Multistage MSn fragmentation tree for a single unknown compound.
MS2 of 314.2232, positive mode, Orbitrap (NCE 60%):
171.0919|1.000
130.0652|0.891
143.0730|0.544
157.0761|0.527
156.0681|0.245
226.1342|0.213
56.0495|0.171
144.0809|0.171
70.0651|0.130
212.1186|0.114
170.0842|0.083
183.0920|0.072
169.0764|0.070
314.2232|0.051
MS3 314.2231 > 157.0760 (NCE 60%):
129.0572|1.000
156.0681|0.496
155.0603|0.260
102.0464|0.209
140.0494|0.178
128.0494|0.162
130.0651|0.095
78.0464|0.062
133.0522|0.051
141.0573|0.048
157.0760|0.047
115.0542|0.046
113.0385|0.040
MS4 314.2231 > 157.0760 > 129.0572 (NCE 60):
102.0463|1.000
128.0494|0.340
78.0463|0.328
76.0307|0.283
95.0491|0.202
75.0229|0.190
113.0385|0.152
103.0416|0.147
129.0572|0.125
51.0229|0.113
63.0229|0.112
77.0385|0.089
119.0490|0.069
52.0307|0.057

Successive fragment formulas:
C19H28N3O+ -(C9H19NO)-> C10H9N2+ -(CH2N)-> C9H7N+
Which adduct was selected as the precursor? [M+H]+
Elemental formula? C19H27N3O
So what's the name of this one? 3,3-dimethyl-1-[4-(quinolin-4-yl)piperazin-1-yl]butan-2-ol
Canonical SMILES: CC(C)(C)C(O)CN1CCN(c2ccnc3ccccc23)CC1
